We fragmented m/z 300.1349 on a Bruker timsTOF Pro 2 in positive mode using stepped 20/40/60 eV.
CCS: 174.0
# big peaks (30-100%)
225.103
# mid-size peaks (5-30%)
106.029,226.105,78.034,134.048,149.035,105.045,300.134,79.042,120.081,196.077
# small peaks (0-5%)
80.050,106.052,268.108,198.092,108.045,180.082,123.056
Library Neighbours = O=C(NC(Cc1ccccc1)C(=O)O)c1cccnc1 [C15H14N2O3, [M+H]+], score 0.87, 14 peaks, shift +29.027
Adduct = [M+H]+
Candidate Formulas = C9H23ClN5O2P (-0.6 ppm), C10H23Cl2N5O (-1.1 ppm), C16H17N3O3 (+2.1 ppm); 31 CHNOPSFCl formulas within 10 ppm
Formula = C16H17N3O3
Fragments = 225.103 C14H13N2O+; 134.048 C7H6N2O+; 120.081 C8H10N+; 106.029 C6H4NO+; 105.045 C6H5N2+; 80.050 C5H6N+; 79.042 C5H5N+; 78.034 C5H4N+
Groups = amide; benzene ring; pyridine
Smiles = CONC(=O)C(Cc1ccccc1)NC(=O)c1cccnc1
